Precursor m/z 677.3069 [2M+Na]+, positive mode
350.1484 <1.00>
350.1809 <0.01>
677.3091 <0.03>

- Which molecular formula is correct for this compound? C18H21N3O3
- Determine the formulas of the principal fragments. 350.1484 C18H21N3NaO3+
- MS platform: Bruker timsTOF Pro 2
- Collision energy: 20 eV
- CCS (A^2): 250.1
